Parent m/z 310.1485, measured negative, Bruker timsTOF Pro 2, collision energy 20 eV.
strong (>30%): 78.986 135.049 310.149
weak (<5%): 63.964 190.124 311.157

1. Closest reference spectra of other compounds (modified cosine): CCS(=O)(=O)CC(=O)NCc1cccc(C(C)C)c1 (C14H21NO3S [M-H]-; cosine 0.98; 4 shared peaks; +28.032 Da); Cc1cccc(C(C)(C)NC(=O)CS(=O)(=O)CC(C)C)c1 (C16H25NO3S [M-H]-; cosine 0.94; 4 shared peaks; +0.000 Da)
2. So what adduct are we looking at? [M-H]-
3. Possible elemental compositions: C16H25NO3S (+0.8 ppm), C14H27F2NS2 (+1.5 ppm), C13H29NO3S2 (-10.0 ppm); 25 CHNOPSFCl formulas within 10 ppm
4. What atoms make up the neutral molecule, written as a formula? C16H25NO3S
5. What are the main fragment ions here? 190.124 C12H16NO-; 135.049 C5H11O2S-; 78.986 CH3O2S-
6. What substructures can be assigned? amide; sulfone; benzene ring
7. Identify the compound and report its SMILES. Cc1cc(C)cc(C(C)NC(=O)CS(=O)(=O)CC(C)C)c1
